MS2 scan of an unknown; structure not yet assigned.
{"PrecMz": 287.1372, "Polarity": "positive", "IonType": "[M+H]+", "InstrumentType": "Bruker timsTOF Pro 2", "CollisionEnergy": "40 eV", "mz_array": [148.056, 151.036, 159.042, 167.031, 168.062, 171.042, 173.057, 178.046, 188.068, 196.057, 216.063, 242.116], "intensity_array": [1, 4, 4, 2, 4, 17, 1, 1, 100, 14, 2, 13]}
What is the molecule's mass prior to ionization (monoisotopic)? 286.1293
Deduce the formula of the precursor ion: C14H18F3N2O+
Can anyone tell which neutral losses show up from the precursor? CH3NO (formamide (or NH3 + CO)) to 242.116
Predicted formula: C14H17F3N2O
Canonical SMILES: C=C(C)CNC(C)(C(N)=O)c1cccc(C(F)(F)F)c1
